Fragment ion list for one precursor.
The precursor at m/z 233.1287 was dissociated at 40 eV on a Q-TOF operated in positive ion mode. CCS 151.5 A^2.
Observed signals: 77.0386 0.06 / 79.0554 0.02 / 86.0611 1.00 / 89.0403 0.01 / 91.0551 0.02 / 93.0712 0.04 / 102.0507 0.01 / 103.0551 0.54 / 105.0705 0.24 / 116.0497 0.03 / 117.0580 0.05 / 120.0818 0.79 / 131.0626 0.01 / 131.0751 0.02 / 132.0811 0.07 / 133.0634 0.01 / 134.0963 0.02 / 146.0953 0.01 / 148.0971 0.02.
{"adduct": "[M+H-NH3]+", "formula": "C13H19N3O2", "smiles": "NC(CNC(=O)C1COCCN1)c1ccccc1"}
